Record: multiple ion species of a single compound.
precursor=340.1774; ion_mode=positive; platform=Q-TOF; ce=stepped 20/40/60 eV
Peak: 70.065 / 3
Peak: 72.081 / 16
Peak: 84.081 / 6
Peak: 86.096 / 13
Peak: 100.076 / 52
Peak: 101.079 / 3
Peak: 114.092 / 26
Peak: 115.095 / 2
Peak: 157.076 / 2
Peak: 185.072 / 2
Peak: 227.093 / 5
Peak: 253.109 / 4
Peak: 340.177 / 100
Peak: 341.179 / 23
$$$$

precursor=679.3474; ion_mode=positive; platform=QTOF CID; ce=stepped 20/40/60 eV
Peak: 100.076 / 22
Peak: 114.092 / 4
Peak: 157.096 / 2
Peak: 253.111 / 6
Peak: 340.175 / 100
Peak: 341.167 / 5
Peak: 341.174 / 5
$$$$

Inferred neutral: 339.1701 from 340.1774 as [M+H]+, 339.1701 from 679.3474 as [2M+H]+
FORMULA: C18H21N5O2
FRAGMENTS: from the [M+H]+ precursor, 114.092 C6H12NO+, 100.076 C5H10NO+, 86.096 C5H12N+, 84.081 C5H10N+, 72.081 C4H10N+
SMILES: CC1CN(C)CC(c2nnc(-c3ccc(Cn4cccn4)cc3)o2)O1
